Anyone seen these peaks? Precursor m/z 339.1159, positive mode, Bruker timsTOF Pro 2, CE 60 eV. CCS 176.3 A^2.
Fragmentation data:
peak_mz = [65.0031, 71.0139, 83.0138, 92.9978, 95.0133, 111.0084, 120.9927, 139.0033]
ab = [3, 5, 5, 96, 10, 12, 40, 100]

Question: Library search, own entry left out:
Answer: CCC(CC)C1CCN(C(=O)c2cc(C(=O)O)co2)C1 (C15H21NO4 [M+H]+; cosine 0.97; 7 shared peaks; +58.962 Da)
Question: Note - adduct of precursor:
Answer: [M+H]+
Question: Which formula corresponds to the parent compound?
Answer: C16H16F2N2O4
Question: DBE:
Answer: 9
Question: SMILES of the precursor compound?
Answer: CN(C)C(CNC(=O)c1cc(C(=O)O)co1)c1c(F)cccc1F
